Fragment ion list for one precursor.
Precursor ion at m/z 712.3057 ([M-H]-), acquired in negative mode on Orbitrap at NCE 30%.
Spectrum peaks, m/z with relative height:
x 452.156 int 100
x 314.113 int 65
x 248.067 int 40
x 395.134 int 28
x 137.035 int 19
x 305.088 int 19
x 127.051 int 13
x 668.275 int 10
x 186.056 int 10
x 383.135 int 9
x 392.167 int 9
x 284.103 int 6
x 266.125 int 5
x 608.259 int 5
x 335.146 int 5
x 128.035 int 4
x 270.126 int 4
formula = C32H43N9O10
name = RETF
smiles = CC(=O)NC(CCCN=C(N)N)C(=O)NC(CCC(=O)O)C(=O)NC(C(=O)NC(Cc1ccccc1)C(=O)Nc1ccc([N+](=O)[O-])cc1)C(C)O
